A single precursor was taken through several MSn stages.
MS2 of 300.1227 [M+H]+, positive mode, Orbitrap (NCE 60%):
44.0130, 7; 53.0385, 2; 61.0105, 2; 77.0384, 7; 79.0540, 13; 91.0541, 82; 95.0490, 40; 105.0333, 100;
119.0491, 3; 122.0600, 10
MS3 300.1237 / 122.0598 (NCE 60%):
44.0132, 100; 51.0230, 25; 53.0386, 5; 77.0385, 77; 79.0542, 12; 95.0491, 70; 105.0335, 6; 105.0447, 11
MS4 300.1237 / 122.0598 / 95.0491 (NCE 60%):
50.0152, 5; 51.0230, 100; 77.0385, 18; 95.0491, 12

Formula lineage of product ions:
C17H18NO4+, minus C10H10O3 gives C7H8NO+, minus CHN gives C6H7O+
Deduce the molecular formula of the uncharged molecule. C17H17NO4. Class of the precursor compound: Benzenoids > Benzene and substituted derivatives > Benzoic acids and derivatives. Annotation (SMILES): COC(=O)C(O)C(NC(=O)c1ccccc1)c1ccccc1.
